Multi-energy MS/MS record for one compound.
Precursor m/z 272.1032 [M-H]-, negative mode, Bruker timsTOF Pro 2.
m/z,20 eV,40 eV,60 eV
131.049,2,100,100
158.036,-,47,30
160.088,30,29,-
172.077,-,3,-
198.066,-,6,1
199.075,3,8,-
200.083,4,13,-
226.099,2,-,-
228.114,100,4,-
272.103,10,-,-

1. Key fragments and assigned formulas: 228.114 C13H14N3O-; 200.083 C11H10N3O-; 160.088 C9H10N3-; 158.036 C8H4N3O-
2. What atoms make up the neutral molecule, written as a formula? C14H15N3O3
3. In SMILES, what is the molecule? CCn1cc2ccc(NC(=O)C3(C(=O)O)CC3)cc2n1
